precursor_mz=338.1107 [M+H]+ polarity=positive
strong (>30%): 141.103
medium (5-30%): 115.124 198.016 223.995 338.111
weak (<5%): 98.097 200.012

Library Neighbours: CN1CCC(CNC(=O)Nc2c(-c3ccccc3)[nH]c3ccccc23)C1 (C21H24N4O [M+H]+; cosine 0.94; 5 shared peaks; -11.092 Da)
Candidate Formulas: C14H19N5OS2 (+1.0 ppm), C8H21F2N5O3S2 (-5.8 ppm), C12H18F2N3O4P (+9.3 ppm); 71 CHNOPSFCl formulas within 10 ppm
Formula: C14H19N5OS2
Fragments: 198.016 C7H8N3S2+, 141.103 C7H13N2O+, 115.124 C6H15N2+
Smiles: Cc1ccsc1-c1nsc(NC(=O)NC2CCN(C)CC2)n1
Instrument: Bruker timsTOF Pro 2
Collision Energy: 20 eV
Ccs: 181.2
